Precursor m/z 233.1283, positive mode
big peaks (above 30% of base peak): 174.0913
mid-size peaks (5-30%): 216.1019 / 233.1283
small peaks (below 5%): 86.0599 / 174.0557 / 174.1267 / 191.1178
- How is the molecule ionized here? [M+H]+
- what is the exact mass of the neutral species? 232.1212
- Candidate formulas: C13H16N2O2 (-0.7 ppm), C8H17ClN6 (+3.0 ppm), C8H16F4N2O (+4.9 ppm); 4 CHNOPSFCl formulas within 5 ppm
- What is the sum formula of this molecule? C13H16N2O2
- Which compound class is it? Organoheterocyclic compounds > Indoles and derivatives > Indoles
- From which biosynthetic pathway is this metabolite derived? Alkaloids / Tryptophan alkaloids / Simple indole alkaloids
- Compound: Melatonin
- Please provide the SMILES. COc1ccc2[nH]cc(CCNC(C)=O)c2c1
- Where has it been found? Homo sapiens, Trigonella foenum-graecum, Solanum lycopersicum, Piper nigrum and others
- Which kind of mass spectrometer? Orbitrap ID-X
- Collision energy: NCE 15%
